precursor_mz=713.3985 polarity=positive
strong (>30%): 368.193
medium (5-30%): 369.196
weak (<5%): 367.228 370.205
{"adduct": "[2M+Na]+", "neutral_mass": "345.2052", "formula": "C19H27N3O3", "instrument": "Bruker timsTOF Pro 2", "collision_energy": "60 eV", "ccs": "265.6"}
